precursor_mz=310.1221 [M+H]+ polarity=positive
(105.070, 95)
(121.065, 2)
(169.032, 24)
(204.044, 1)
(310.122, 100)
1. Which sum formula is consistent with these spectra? C14H19N3O3S
2. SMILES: CCc1ccccc1S(=O)(=O)Nc1nnc(C(C)(C)C)o1
3. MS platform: Orbitrap ID-X
4. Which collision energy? NCE 20
